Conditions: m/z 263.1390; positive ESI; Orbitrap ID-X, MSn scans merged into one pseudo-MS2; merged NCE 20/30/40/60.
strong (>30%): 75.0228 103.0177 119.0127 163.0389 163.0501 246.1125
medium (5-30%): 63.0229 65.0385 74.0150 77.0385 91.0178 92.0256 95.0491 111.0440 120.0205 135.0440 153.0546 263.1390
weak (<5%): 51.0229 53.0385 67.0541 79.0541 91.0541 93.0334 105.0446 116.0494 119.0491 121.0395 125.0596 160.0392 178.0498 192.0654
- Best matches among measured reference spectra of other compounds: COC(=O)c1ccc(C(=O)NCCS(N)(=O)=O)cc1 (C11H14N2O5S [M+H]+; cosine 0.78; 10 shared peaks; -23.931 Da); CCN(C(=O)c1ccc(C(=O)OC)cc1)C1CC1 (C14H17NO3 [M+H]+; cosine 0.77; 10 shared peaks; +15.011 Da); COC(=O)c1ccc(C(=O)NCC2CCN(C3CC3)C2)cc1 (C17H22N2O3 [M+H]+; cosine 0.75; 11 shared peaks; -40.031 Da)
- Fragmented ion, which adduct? [M+H]+
- What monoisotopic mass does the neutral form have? 262.1317
- Candidate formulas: C14H18N2O3 (-0.1 ppm), C8H19N6O2P (+3.9 ppm), C11H19FN2O4 (-4.4 ppm); 7 CHNOPSFCl formulas within 5 ppm
- What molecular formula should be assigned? C14H18N2O3
- Assigned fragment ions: 246.1125 C14H16NO3+; 163.0389 C9H7O3+; 135.0440 C8H7O2+; 120.0205 C7H4O2+; 119.0127 C7H3O2+; 103.0177 C7H3O+; 75.0228 C6H3+; 74.0150 C6H2+
- So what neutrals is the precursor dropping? H3N (ammonia) to 246.1125
- What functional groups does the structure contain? ester, amide, methoxy, primary amine, benzene ring, piperidine
- SMILES: COC(=O)c1ccc(C(=O)N2CCC(N)CC2)cc1
